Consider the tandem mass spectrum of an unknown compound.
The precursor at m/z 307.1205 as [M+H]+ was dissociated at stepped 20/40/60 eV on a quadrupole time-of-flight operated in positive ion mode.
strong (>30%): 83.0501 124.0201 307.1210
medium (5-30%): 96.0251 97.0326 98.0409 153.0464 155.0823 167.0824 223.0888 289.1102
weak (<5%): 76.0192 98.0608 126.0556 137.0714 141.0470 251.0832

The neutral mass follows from [M+H]+ as 307.1205 - 1.0073 = 306.1132 Da.
Formula: C14H15FN4O3, +1.3 ppm, RDBE 9 (one of 45 candidates at 10 ppm).
Annotated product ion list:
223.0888 C11H12FN2O2+, loss of C3H4N2O
153.0464 C7H6FN2O+, loss of C7H10N2O2
124.0201 C6H3FNO+, loss of C8H13N3O2
98.0409 C5H5FN+, loss of C9H11N3O3
97.0326 C5H4FN+, loss of C9H12N3O3
96.0251 C5H3FN+, loss of C9H13N3O3
83.0501 C5H7O+, loss of C9H9FN4O2
Candidate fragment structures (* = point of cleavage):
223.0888 *C1OCCC1CNC(=O)c1ccncc1F
153.0464 *CNC(=O)c1ccncc1F
124.0201 *C(=O)c1ccncc1F
98.0409 *c1ccncc1F
With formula C14H15FN4O3, the structure that explains the spectrum is Cc1noc(C2OCCC2CNC(=O)c2ccncc2F)n1.
Without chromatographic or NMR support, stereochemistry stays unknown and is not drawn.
